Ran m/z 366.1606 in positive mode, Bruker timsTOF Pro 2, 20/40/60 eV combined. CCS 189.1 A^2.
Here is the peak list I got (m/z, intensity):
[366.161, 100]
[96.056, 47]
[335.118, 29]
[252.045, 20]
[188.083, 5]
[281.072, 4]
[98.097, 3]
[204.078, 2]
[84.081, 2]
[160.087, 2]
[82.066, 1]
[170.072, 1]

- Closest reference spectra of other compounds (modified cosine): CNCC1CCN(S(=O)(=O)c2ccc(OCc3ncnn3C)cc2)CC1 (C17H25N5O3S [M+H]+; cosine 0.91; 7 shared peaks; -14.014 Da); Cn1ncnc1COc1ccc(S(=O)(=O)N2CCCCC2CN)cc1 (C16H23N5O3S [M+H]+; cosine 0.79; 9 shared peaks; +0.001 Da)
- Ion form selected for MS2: [M+H]+
- What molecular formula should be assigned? C16H23N5O3S
- SMILES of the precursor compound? CNCC1CCCN1S(=O)(=O)c1ccc(OCc2ncnn2C)cc1
